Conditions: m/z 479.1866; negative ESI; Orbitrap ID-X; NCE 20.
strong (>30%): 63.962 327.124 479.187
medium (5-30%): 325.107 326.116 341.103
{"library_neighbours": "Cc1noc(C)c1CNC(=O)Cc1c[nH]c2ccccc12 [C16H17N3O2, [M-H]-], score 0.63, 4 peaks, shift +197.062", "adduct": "[M-H]-", "candidate_formulas": "C24H28N6O3S (-1.0 ppm), C17H34ClN8O2PS (-2.7 ppm), C15H28F4N6O7 (-3.5 ppm); 145 CHNOPSFCl formulas within 5 ppm", "formula": "C24H28N6O3S", "fragments": "63.962 O2S-", "smiles": "Cc1cc2cc(Oc3ccnc(Nc4cccc(CS(=O)(=O)NCCN(C)C)c4)n3)ccc2[nH]1", "name": "Sulfatinib"}
